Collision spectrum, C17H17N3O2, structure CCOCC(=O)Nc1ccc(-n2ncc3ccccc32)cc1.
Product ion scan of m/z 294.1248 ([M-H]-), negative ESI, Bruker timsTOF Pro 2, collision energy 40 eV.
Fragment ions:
102.0351 Th / 445 "C7H4N-";
105.0459 Th / 55;
116.0373 Th / 22 "C7H4N2-";
208.0890 Th / 999 "C13H10N3-";
209.0727 Th / 69;
234.0713 Th / 22;
248.0842 Th / 47 "C15H10N3O-"
Ion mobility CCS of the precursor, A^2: 178.5
